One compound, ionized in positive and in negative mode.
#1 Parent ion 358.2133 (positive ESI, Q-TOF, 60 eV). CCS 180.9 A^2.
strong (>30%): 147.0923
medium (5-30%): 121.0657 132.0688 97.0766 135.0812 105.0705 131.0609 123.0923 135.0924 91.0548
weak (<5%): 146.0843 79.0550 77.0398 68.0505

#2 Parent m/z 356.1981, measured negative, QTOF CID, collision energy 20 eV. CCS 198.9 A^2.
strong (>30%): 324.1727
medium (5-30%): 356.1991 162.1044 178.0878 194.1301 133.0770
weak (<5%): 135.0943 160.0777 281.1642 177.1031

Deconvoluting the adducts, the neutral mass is 357.2060 from 358.2133 as [M+H]+, 357.2054 from 356.1981 as [M-H]-.
Question: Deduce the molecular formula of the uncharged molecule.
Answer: C20H27N3O3
Question: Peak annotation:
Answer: from the [M+H]+ precursor, 147.0923 C9H11N2+, 135.0812 C9H11O+, 132.0688 C8H8N2+, 121.0657 C8H9O+, 97.0766 C5H9N2+
Question: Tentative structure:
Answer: COc1cccc(CCC(=O)N2CC(OC)CC2c2nc(C)c(C)[nH]2)c1
